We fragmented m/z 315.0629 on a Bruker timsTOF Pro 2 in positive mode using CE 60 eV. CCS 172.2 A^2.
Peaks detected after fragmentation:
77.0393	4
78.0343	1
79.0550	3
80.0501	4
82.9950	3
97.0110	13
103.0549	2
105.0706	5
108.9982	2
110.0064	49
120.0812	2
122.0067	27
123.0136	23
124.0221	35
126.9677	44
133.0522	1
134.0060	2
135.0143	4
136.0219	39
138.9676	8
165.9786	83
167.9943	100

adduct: [M+H]+
formula: C16H14N2OS2
smiles: Cc1ccc(C)c(NC(=O)c2cnc(-c3ccsc3)s2)c1
